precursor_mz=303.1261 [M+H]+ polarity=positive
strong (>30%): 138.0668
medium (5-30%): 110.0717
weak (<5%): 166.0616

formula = C15H15FN4O2
precursor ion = C15H16FN4O2+
fragments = 166.0616 C7H8N3O2+; 110.0717 C5H8N3+
rdbe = 10
smiles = c1cc(F)c2c(c1)CCN2C(=O)C(=O)Nc1cc(C)n(C)n1
instrument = Bruker timsTOF Pro 2
collision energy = stepped 20/40/60 eV
ccs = 171.9
